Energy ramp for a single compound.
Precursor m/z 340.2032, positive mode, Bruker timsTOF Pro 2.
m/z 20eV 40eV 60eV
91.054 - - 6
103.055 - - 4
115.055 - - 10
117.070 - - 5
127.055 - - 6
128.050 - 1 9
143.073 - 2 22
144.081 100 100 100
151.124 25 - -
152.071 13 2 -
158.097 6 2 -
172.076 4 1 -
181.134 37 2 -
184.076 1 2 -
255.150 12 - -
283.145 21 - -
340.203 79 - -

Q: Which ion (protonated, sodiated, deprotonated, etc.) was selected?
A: [M+H]+
Q: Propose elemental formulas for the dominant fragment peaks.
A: 283.145 C17H19N2O2+; 255.150 C16H19N2O+; 181.134 C10H17N2O+; 152.071 C8H10NO2+; 151.124 C9H15N2+; 144.081 C10H10N+; 143.073 C10H9N+
Q: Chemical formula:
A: C20H25N3O2
Q: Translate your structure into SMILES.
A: Cc1cn(CC(=O)N2CCCC(C(=O)NC3CC3)C2)c2ccccc12
Q: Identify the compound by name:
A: N-cyclopropyl-1-[2-(3-methyl-1H-indol-1-yl)acetyl]piperidine-3-carboxamide
